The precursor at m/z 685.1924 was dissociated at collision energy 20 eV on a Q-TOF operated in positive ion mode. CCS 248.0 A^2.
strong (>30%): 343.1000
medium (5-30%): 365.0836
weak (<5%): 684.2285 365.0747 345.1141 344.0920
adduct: [2M+H]+
formula: C17H12F2N4O2
fragments: 343.1000 C17H13F2N4O2+
